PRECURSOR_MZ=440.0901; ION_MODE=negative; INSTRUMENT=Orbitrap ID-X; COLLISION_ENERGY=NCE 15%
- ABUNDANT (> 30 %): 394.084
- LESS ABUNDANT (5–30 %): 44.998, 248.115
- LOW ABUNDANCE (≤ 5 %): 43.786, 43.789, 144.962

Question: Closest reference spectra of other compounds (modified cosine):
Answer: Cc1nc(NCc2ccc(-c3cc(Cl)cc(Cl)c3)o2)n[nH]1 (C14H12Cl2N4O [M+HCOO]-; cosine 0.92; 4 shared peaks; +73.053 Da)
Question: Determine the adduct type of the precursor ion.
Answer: [M+HCOO]-
Question: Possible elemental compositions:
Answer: C12H15F6N3O5 (+0.8 ppm), C17H19Cl2N5O2 (+0.8 ppm), C13H27Cl2NO6S (-4.3 ppm), C23H14ClN5 (-4.7 ppm), C11H21Cl2F2N5O4 (-5.0 ppm); 90 CHNOPSFCl formulas within 5 ppm
Question: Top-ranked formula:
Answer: C17H19Cl2N5O2
Question: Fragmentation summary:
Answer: 394.084 C17H18Cl2N5O2-, 248.115 C11H14N5O2-
Question: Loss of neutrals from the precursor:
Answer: CH2O2 (formic acid from the adduct) to 394.084
Question: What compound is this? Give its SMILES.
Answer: Cc1nnc(CNC(=O)C2CCCN2C(=O)c2cc(Cl)ccc2Cl)n1C
